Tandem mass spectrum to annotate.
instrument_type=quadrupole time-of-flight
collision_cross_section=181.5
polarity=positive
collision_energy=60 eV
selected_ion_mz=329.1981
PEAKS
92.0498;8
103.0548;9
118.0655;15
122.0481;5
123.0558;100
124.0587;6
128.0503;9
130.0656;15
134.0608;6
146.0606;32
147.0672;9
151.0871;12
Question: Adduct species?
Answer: [M+H]+
Question: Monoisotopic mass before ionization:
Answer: 328.1899
Question: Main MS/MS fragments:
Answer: 151.0871 C8H11N2O+; 146.0606 C9H8NO+; 130.0656 C9H8N+; 128.0503 C9H6N+; 123.0558 C6H7N2O+; 118.0655 C8H8N+; 103.0548 C8H7+; 92.0498 C6H6N+
Question: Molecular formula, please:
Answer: C18H24N4O2
Question: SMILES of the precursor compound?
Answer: C(=O)(c1c(C)nn(CC)c1C)N1CCC(c2cccnc2OC)C1
Question: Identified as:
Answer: 3-[1-(1-ethyl-3,5-dimethyl-1H-pyrazole-4-carbonyl)pyrrolidin-3-yl]-2-methoxypyridine
